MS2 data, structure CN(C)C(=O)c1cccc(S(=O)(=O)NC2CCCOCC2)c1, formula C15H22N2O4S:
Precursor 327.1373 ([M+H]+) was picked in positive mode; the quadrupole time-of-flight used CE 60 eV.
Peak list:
above 30% of base peak | 75.0236 [C6H3+]; 77.0394 [C6H5+]; 79.0555 [C6H7+]; 81.0708 [C6H9+]; 91.0549; 103.0186 [C7H3O+]; 108.0451; 109.0290; 120.0825 [C5H14NS+]; 148.0767 [C9H10NO+]; 184.0060 [C7H6NO3S+]
5-30% | 72.0460 [C3H6NO+]; 74.0164 [C6H2+]; 76.0321 [C6H4+]; 104.0268 [C7H4O+]; 105.0345 [C7H5O+]; 133.0530 [C8H7NO+]; 156.0117 [C6H6NO2S+]; 184.0176
CCS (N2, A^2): 171.7
